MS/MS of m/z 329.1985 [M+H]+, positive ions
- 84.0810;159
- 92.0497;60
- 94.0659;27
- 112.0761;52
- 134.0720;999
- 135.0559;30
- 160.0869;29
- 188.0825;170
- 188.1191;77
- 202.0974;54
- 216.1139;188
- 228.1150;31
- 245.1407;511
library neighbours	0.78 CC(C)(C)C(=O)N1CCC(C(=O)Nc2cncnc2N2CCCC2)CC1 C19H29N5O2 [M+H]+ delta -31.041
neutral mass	328.1899
candidate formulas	C18H24N4O2 (+4.0 ppm), C10H28N6O4S (+5.9 ppm), C13H25ClN8 (+6.6 ppm); 27 CHNOPSFCl formulas within 10 ppm
formula	C18H24N4O2
precursor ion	C18H25N4O2+
diagnostic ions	84.0810 = tetrahydropyridinium (piperidine type)
smiles	Cc1cccnc1-c1noc(C2CCCN(C(=O)C(C)(C)C)C2)n1
instrument	Bruker timsTOF Pro 2
collision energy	40 eV
